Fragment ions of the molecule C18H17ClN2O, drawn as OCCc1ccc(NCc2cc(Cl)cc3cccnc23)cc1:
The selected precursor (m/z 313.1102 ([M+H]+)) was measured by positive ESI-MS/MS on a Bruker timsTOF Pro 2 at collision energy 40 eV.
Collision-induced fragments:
106.0658 69
120.0819 22
141.0582 231
176.0268 999
